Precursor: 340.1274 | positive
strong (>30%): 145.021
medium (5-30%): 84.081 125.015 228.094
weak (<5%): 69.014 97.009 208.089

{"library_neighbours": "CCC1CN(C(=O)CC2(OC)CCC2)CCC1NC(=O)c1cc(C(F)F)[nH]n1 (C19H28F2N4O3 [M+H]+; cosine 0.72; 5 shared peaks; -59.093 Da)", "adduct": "[M+H]+", "formula": "C16H16F3N3O2", "precursor_ion": "C16H17F3N3O2+", "fragments": "228.094 C10H12F2N3O+, 145.021 C5H3F2N2O+, 84.081 C5H10N+", "smiles": "O=C(c1cc(C(F)F)[nH]n1)N1CCCC1COc1ccc(F)cc1", "instrument": "Bruker timsTOF Pro 2", "collision_energy": "40 eV", "ccs": "178.5"}
